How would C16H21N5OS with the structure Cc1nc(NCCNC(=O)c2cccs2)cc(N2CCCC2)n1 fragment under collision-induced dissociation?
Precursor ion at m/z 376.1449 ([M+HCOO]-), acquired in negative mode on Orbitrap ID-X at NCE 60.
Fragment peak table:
major (>30%): [44.9979]
moderate (5-30%): [41.9983 / 82.9960]
